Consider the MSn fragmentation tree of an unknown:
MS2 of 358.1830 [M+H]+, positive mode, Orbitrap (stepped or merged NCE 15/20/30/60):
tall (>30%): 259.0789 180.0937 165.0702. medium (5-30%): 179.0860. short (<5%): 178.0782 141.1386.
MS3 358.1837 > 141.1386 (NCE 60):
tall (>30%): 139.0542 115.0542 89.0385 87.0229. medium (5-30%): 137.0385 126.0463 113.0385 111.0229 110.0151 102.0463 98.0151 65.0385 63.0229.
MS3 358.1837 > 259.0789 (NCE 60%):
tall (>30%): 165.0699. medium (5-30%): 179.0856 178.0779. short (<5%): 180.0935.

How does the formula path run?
C21H28NO2S+ -(C6H13N)-> C15H15O2S+
FORMULA	C21H27NO2S
SMILES	Cc1ccc(C(NC2CCCCC2)c2cccc(S(C)(=O)=O)c2)cc1
